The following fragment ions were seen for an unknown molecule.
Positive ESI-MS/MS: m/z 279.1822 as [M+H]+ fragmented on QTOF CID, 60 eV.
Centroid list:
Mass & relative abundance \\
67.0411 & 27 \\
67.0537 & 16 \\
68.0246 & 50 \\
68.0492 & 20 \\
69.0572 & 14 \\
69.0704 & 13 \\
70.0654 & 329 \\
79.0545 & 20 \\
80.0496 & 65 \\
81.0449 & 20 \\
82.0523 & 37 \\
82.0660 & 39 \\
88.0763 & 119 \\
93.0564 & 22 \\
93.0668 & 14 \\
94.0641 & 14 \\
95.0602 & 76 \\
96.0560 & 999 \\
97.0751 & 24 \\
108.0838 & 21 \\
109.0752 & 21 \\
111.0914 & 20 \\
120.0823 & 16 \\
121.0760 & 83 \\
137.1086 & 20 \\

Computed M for [M+H]+: 279.1822 - 1.0073 = 278.1749
Considering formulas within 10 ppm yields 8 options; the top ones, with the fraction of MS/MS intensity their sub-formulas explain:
C11H23FN4O3 -1.8 ppm, 35%
C14H22N4O2 +2.3 ppm, 98%
C12H27N2O3P -3.6 ppm, 85%
C9H23ClN8 +5.4 ppm, 26%
C11H26N4O2S -9.8 ppm, 33%
In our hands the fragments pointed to C14H22N4O2: +2.3 ppm, RDBE 6.
So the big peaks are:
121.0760 C7H9N2+, loss of C7H14N2O2
96.0560 C4H6N3+, loss of C10H17NO2
88.0763 C4H10NO+, loss of C10H13N3O
80.0496 C5H6N+, loss of C9H17N3O2
70.0654 C4H8N+, loss of C10H15N3O2
Match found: C14H22N4O2 / CCC(C(=O)O)N1CCc2nnn(C3CC(C)C3)c2C1
